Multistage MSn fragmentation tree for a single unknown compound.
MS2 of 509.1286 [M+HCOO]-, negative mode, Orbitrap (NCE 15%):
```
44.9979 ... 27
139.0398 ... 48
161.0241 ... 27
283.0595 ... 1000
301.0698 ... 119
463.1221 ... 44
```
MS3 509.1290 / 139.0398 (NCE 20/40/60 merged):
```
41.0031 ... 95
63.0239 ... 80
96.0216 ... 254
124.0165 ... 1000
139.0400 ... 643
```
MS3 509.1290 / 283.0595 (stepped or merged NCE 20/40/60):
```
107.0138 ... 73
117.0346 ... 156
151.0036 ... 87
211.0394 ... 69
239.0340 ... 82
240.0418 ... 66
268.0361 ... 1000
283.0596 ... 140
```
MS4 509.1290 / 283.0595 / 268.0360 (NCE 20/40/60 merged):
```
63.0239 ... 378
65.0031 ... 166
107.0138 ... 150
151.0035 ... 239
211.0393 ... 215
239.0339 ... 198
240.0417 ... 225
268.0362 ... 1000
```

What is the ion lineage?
C23H25O13-, minus C16H18O10 gives C7H7O3-
C23H25O13-, minus C7H14O8 gives C16H11O5-, minus CH3 gives C15H8O5-
Formula: C22H24O11
Class: Carbohydrates and carbohydrate conjugates
Smiles: COc1cc(O)c2c(=O)cc(C3(O)C=CC(OC4OC(CO)C(O)C(O)C4O)C=C3)oc2c1
